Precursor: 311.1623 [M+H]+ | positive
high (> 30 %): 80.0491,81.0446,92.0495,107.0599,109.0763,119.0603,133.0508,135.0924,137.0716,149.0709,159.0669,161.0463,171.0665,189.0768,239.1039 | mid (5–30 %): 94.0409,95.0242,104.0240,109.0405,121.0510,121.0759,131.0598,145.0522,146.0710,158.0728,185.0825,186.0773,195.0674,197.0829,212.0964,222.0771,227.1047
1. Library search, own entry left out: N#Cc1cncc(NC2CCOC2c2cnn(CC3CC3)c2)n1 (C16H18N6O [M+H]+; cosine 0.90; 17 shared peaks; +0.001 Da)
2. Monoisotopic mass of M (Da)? 310.1542
3. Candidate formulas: C16H18N6O (+2.6 ppm), C14H23N4O2P (-2.7 ppm), C11H24FN4O3P (-6.4 ppm), C11H18F4N6 (+6.8 ppm); 33 CHNOPSFCl formulas within 10 ppm
4. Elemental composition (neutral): C16H18N6O
5. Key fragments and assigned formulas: 161.0463 C7H5N4O+, 119.0603 C7H7N2+, 81.0446 C4H5N2+
6. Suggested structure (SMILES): N#Cc1cnc(NC2CCOC2c2cnn(CC3CC3)c2)cn1
7. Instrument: Bruker timsTOF Pro 2
8. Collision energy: 40 eV
9. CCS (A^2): 181.2
